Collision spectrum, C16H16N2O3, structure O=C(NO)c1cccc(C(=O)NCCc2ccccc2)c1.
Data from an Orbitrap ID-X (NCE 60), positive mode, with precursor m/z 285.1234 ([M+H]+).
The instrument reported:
- tall, > 30 %: 105.070	90.034	79.054
- medium, 5–30 %: 103.054	136.039	95.049	146.023	146.035	81.033	104.025	123.024	164.034
- short, ≤ 5 %: 108.044	77.038	118.029	113.040	63.023
